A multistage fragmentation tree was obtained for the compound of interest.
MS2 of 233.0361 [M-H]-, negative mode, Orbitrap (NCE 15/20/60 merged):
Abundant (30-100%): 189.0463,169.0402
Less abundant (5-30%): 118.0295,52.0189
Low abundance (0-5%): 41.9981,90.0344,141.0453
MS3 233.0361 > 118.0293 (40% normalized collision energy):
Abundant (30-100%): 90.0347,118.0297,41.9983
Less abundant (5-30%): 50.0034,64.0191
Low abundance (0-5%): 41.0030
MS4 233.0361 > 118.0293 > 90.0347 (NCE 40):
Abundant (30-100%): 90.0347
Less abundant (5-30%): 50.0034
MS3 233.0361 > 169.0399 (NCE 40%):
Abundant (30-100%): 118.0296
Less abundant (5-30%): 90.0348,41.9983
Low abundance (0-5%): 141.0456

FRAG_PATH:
C11H6FN2O3- -(CHFO2)-> C10H5N2O-
- Elemental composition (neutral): C11H7FN2O3
- Putative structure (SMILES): O=C(O)c1ccc(=O)n(-c2ccccc2F)n1
- What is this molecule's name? 1-(2-FLUOROPHENYL)-6-OXO-1,6-DIHYDROPYRIDAZINE-3-CARBOXYLIC ACID
